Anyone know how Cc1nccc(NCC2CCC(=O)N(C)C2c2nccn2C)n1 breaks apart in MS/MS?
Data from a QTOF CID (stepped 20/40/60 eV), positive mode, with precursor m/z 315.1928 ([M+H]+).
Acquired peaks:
mass/charge & relative abundance & assignment \\
315.194 & 100 & C16H23N6O+ \\
284.151 & 7 & C15H18N5O+ \\
206.130 & 17 & C11H16N3O+ \\
194.130 & 68 & C10H16N3O+ \\
163.088 & 42 & C9H11N2O+ \\
135.093 & 13 & C8H11N2+ \\
133.077 & 8 & C8H9N2+ \\
124.077 & 21 & C7H10NO+ \\
122.072 & 73 & C6H8N3+ \\
121.077 & 15 & C7H9N2+ \\
96.082 & 9 & C6H10N+ \\
83.061 & 9 & C4H7N2+ \\
CCS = 178.3
